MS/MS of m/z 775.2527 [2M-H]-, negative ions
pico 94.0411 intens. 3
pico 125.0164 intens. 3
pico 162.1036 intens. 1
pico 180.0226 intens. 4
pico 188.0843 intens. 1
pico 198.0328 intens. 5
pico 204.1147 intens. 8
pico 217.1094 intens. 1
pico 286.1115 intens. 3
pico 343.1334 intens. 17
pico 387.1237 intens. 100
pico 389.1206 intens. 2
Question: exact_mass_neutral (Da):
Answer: 388.1302
Question: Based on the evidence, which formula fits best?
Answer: C19H21ClN4O3
Question: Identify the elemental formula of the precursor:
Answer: C38H41Cl2N8O6-
Question: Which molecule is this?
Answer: 2-{N-[(4-chlorophenyl)methyl]-1-[1-(pyrazin-2-yl)piperidin-4-yl]formamido}acetic acid
Question: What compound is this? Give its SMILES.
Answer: C(c1ccc(Cl)cc1)N(CC(=O)O)C(=O)C1CCN(c2cnccn2)CC1
Question: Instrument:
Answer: Bruker timsTOF Pro 2
Question: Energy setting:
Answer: 20/40/60 eV combined
Question: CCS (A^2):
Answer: 281.1
